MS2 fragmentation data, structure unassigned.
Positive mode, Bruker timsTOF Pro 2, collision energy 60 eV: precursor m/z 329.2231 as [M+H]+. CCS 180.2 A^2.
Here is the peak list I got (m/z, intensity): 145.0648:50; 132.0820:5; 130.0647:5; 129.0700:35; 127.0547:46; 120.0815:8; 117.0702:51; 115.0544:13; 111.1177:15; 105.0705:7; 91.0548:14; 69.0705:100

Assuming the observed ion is [M+H]+, M is 329.2231 - 1.0073 = 328.2158 Da.
Within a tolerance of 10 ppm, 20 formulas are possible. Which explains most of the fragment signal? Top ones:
C13H28N8S +0.2 ppm, 57%
C20H28N2O2 +2.3 ppm, 100%
C10H26F2N8O2 +3.5 ppm, 59%
C15H26F2N6 -8.8 ppm, 82%
C25H28 -10.0 ppm, 80%
Given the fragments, C20H28N2O2 is the most plausible formula (+2.3 ppm; RDBE 8).
Fragment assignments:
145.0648 C10H9O+, loss of C10H20N2O
129.0700 C10H9+, loss of C10H20N2O2
127.0547 C10H7+, loss of C10H22N2O2
120.0815 C8H10N+, loss of C12H19NO2
117.0702 C9H9+, loss of C11H20N2O2
115.0544 C9H7+, loss of C11H22N2O2
111.1177 C8H15+, loss of C12H14N2O2
91.0548 C7H7+, loss of C13H22N2O2; benzyl/tropylium
69.0705 C5H9+, loss of C15H20N2O2
Substructures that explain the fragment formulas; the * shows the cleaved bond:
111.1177 *C1(C)CCCCCC1
91.0548 *C(*)c1ccccc1
Note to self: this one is CC1(C(=O)N2CC(C(N)=O)C(c3ccccc3)C2)CCCCCC1, C20H28N2O2.
A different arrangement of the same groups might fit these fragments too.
